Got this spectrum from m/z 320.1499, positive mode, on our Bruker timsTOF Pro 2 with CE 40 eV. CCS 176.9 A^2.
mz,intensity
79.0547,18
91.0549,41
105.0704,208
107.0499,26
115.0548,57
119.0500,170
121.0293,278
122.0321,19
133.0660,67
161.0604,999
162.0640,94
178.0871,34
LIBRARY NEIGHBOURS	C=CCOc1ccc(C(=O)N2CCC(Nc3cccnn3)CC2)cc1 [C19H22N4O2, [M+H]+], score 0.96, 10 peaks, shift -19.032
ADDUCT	[M+H]+
CANDIDATE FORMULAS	C17H21NO5 (+2.0 ppm), C11H23F2NO7 (-5.1 ppm), C18H22FNOS (+6.3 ppm), C10H18FN7O4 (+6.9 ppm); 34 CHNOPSFCl formulas within 10 ppm
FORMULA	C17H21NO5
SMILES	C=CCOc1ccc(C(=O)NC2(CC(=O)O)CCOCC2)cc1
